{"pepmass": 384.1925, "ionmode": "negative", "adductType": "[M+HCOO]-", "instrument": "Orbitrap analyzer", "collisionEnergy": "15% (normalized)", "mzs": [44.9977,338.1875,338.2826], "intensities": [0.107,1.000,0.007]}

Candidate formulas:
C10H23F2N9O2 (+0.1 ppm), C17H29ClF3N (+0.7 ppm), C20H25N3O2 (-1.1 ppm), C13H25N9S (-3.1 ppm); 14 CHNOPSFCl formulas within 5 ppm
What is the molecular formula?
C20H25N3O2
Losses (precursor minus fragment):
CH2O2 (formic acid from the adduct) to 338.1875
Top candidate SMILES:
CN1CCC(CNC(=O)CNC(=O)c2ccc3ccccc3c2)CC1
